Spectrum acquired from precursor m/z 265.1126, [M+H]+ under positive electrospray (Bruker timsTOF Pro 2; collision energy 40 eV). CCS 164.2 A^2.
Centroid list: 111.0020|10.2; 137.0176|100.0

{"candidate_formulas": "C12H16N4OS (+3.2 ppm), C17H13FN2 (-3.6 ppm), C8H16N4O6 (-6.3 ppm), C9H20N4OS2 (-9.6 ppm); 21 CHNOPSFCl formulas within 10 ppm", "formula": "C12H16N4OS", "fragments": "137.0176 C6H5N2S+", "groups": "urea, imidazole, thiazole", "smiles": "CC1CC(NC(=O)NCc2cn3ccsc3n2)C1"}
